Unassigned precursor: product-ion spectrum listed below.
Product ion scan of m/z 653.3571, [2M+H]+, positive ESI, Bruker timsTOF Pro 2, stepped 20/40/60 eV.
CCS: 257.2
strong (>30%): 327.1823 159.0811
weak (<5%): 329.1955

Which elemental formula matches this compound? C18H22N4O2
Which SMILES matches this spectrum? O=C(c1ccc2c(c1)CCCC2)N1CCCCC1c1nc(=O)[nH][nH]1
